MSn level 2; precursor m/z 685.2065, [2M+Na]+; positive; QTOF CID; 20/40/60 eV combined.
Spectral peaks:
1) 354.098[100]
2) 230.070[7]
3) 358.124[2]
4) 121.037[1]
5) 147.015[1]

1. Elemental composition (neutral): C15H14FN5O3
2. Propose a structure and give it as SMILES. Cc1cc(NC(=O)NC(C)c2nc(-c3ccc(F)cc3)no2)no1
